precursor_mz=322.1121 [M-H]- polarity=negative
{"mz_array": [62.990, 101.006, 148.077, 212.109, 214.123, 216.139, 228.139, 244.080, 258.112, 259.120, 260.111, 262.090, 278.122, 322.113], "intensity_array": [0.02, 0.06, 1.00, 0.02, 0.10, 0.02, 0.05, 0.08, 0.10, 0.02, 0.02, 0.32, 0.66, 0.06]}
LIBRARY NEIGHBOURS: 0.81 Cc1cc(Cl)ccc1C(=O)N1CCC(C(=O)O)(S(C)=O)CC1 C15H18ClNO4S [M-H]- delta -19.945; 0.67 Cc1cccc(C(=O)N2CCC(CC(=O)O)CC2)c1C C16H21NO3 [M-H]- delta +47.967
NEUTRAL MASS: 323.1191
FORMULA: C16H21NO4S
PRECURSOR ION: C16H20NO4S-
NEUTRAL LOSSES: CO2 (carbon dioxide) to 278.122
SMILES: CCc1ccccc1C(=O)N1CCC(C(=O)O)(S(C)=O)CC1
INSTRUMENT: Bruker timsTOF Pro 2
COLLISION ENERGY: 20 eV
CCS: 188.1
